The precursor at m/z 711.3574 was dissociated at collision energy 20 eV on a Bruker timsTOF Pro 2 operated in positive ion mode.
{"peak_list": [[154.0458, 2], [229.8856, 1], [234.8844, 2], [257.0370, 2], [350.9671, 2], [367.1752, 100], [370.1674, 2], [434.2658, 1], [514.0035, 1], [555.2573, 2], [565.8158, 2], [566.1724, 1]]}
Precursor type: [2M+Na]+
Empirical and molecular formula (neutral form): C18H24N4O3
